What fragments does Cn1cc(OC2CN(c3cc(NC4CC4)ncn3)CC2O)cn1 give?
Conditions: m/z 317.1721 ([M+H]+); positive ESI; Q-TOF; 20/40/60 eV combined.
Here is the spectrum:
strong: 203.1297; 317.1728
medium: 119.0608; 159.0920; 163.0982
weak: 92.0498; 161.0822; 201.1134; 219.1244
Collision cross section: 182.6
